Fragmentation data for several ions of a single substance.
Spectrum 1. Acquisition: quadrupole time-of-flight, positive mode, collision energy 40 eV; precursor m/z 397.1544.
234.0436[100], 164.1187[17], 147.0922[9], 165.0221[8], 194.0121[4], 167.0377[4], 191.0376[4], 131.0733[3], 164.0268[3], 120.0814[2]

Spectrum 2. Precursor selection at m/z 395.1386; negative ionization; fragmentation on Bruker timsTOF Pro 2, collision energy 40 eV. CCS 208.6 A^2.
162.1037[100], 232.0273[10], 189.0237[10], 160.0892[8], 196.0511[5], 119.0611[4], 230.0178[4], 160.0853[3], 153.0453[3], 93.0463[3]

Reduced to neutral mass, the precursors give 396.1471 from 397.1544 as [M+H]+, 396.1459 from 395.1386 as [M-H]-.
1. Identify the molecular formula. C20H21ClN6O
2. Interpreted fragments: from the [M+H]+ precursor, 234.0436 C11H9ClN3O+; 191.0376 C10H8ClN2+; 164.1187 C9H14N3+; 147.0922 C9H11N2+; 131.0733 C9H9N+
3. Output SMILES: Cc1cc(NC(=O)N2CCC(c3ccncn3)CC2)nn1-c1ccc(Cl)cc1
